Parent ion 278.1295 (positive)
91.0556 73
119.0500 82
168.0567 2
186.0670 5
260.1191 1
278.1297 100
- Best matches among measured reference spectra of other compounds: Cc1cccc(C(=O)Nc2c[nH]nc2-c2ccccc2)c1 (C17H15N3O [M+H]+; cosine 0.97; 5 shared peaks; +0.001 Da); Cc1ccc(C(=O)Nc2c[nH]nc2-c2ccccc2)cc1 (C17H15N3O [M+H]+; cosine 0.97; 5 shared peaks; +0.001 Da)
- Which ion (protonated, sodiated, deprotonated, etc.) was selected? [M+H]+
- Which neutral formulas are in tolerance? C11H20ClF4N (+0.7 ppm), C17H15N3O (+2.6 ppm), C9H19F4N3S (-4.9 ppm), C13H21ClFNO2 (-8.2 ppm); 19 CHNOPSFCl formulas within 10 ppm
- Which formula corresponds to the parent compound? C17H15N3O
- Structure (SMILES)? c1cccc(-c2n[nH]cc2NC(=O)c2ccccc2C)c1
- Instrument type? Bruker timsTOF Pro 2
- Energy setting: 20/40/60 eV combined
- Collision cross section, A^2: 172.2
